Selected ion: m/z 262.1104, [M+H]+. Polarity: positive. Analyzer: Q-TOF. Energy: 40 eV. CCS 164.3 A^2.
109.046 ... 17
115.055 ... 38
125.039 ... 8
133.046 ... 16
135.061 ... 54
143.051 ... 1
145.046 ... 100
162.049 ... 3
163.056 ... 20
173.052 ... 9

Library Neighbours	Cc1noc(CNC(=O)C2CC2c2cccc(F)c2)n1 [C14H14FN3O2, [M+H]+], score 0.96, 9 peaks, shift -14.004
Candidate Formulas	C12H12FN5O (+2.1 ppm), C12H20FNS2 (+3.8 ppm), C11H17ClFN3O (-5.0 ppm), C6H14F3N5O3 (-6.7 ppm); 18 CHNOPSFCl formulas within 10 ppm
Formula	C12H12FN5O
Diagnostic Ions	109.046 = fluorobenzyl
Rdbe	9
Groups	amide, benzene ring, aryl fluoride
Smiles	O=C(NCc1nnn[nH]1)C1CC1c1ccc(F)cc1
